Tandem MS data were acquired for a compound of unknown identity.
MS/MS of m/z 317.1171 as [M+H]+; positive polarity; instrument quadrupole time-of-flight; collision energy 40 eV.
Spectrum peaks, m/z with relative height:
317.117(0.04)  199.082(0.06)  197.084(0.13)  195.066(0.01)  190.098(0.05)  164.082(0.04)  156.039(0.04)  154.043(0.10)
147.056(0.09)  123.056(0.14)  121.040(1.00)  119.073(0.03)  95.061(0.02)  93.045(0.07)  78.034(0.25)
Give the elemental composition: C16H17ClN4O. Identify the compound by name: 3-[4-(3-chlorophenyl)piperazine-1-carbonyl]pyridin-4-amine. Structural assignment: N1(C(=O)c2cnccc2N)CCN(c2cccc(Cl)c2)CC1.
